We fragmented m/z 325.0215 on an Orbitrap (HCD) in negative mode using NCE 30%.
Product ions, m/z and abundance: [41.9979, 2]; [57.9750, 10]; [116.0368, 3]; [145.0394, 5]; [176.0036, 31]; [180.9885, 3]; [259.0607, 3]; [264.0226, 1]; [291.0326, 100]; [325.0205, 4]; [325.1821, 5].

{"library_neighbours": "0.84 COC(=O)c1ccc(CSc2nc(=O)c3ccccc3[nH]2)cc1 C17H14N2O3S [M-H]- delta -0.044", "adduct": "[M-H]-", "formula": "C15H10N4OS2", "fragments": "176.0036 C8H4N2OS-, 145.0394 C8H5N2O-, 116.0368 C7H4N2-", "smiles": "O=c1nc(SCc2cccc3nsnc23)[nH]c2ccccc12"}
